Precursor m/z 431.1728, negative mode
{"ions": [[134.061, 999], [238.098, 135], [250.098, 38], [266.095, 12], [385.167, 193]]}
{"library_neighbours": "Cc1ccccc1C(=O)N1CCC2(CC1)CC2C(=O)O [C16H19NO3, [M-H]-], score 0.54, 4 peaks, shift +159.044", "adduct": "[M+HCOO]-", "candidate_formulas": "C23H22N4O2 (+0.8 ppm), C17H33Cl2FN2S (+5.3 ppm), C13H26N10S2 (-9.7 ppm); 92 CHNOPSFCl formulas within 10 ppm", "formula": "C23H22N4O2", "precursor_ion": "C24H23N4O4-", "fragments": "385.167 C23H21N4O2-; 238.098 C14H12N3O-; 134.061 C8H8NO-", "neutral_losses": "CH2O2 (formic acid from the adduct) to 385.167", "rdbe": "15", "smiles": "NC(=O)c1cccc(CCNc2ccc(C(=O)N3CCc4ccccc43)cn2)c1", "name": "3-(2-{[5-(2,3-dihydro-1H-indole-1-carbonyl)pyridin-2-yl]amino}ethyl)benzamide", "instrument": "Bruker timsTOF Pro 2", "collision_energy": "40 eV", "ccs": "200.1"}
